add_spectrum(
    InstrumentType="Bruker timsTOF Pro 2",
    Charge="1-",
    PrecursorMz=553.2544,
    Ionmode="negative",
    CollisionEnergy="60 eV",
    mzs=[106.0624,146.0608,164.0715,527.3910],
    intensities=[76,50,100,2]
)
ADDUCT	[2M-H]-
NEUTRAL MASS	277.1314
FORMULA	C15H19NO4
PRECURSOR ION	C30H37N2O8-
SMILES	Cc1ccc(NC(=O)COC2CCCC2)cc1C(=O)O
NAME	5-[2-(cyclopentyloxy)acetamido]-2-methylbenzoic acid
